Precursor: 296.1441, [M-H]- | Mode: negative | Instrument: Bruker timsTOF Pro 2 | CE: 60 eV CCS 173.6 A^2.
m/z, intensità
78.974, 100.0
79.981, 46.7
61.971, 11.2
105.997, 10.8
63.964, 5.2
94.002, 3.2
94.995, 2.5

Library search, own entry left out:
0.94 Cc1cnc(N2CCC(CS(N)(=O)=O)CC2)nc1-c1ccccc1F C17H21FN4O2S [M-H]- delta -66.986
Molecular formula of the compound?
C14H23N3O2S
Major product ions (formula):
105.997 C2H4NO2S-; 79.981 H2NO2S-; 78.974 HNO2S-; 63.964 O2S-; 61.971 NOS-
Contained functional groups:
tertiary amine, aniline nitrogen, sulfonamide, benzene ring
What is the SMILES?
CCC1CN(C)c2ccccc2CN1CCS(N)(=O)=O
